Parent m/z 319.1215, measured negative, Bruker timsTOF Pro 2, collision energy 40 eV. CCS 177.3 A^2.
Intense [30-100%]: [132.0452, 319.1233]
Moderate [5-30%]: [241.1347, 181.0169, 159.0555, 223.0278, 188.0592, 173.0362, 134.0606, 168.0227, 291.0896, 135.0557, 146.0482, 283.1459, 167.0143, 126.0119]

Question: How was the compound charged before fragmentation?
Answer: [M-H]-
Question: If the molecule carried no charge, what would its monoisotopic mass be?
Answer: 320.1292
Question: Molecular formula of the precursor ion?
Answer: C17H20ClN2O2-
Question: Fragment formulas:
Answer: 241.1347 C15H17N2O-; 181.0169 C8H6ClN2O-; 132.0452 C8H6NO-
Question: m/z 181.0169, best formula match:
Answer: C8H6ClN2O-
Question: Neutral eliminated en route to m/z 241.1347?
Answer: C2H3ClO
Question: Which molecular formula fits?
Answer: C17H21ClN2O2
Question: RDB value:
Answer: 8
Question: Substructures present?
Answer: amide, benzene ring, aryl chloride
Question: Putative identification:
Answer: 2-chloro-N-[2-(cyclohex-1-en-1-yl)ethyl]-5-acetamidobenzamide
Question: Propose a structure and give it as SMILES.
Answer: C1CCC=C(CCNC(=O)c2cc(NC(C)=O)ccc2Cl)C1
